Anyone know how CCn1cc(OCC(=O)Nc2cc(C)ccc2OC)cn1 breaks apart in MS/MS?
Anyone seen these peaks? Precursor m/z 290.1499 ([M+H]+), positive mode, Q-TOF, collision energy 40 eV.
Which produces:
strong (>30%): 113.072 122.061 125.072 134.061 135.069 148.077 150.092
medium (5-30%): 94.066 107.074 137.084 146.061 147.068
